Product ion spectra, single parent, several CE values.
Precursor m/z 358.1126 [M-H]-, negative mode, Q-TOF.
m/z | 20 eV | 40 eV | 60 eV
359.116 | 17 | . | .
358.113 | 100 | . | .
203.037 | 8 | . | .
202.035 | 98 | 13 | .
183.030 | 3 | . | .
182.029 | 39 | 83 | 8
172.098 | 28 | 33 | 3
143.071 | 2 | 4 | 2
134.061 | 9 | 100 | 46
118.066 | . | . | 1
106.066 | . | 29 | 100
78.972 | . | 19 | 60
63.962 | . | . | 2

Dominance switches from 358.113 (C16H21FNO5S-) to 106.066 (C7H8N-) across the collision energy range.
{"fragments": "202.035 C8H9FNO2S-; 182.029 C8H8NO2S-; 172.098 C8H14NO3-; 134.061 C8H8NO-; 106.066 C7H8N-; 78.972 HNO2S-", "formula": "C16H22FNO5S", "smiles": "O=C(O)C(CNS(=O)(=O)Cc1ccc(C)cc1F)C1CCOCC1"}
